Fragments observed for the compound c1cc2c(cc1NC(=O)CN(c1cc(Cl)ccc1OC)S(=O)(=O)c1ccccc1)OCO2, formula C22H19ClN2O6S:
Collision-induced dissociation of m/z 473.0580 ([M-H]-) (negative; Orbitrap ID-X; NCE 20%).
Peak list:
dominant [30-100%]: 141.001 / 276.042 / 296.014
intermediate [5-30%]: 271.027 / 473.057
minor [0-5%]: 190.928 / 241.017 / 377.069
